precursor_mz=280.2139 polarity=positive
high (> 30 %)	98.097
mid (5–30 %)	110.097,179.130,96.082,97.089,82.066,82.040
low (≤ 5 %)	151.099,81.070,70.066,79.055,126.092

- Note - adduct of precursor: [M+H]+
- Candidate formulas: C14H25N5O (+2.6 ppm), C12H30N3O2P (-3.4 ppm), C13H29NO5 (+7.3 ppm), C11H29N5OS (-9.5 ppm); 6 CHNOPSFCl formulas within 10 ppm
- Give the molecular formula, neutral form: C14H25N5O
- Formula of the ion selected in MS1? C14H26N5O+
- Main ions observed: 179.130 C9H15N4+, 110.097 C7H12N+, 98.097 C6H12N+, 97.089 C6H11N+, 96.082 C6H10N+, 82.066 C5H8N+, 82.040 C3H4N3+
- Detected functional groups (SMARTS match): amide; tertiary amine; piperidine
- Best-matching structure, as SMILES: CC1(C(N)=O)CCCCN1Cc1ncnn1C(C)(C)C
- Assigned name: 1-[(1-tert-butyl-1H-1,2,4-triazol-5-yl)methyl]-2-methylpiperidine-2-carboxamide
- Instrument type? Bruker timsTOF Pro 2
- Collision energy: 60 eV
- Collision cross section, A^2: 166.2
